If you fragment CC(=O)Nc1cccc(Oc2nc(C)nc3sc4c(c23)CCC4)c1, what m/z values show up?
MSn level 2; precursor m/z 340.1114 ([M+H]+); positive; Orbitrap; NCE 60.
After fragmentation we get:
strong (>30%): 134.060 175.087 281.075
medium (5-30%): 65.039 92.049 93.033 106.065 110.060 152.071 164.053 189.048 298.101
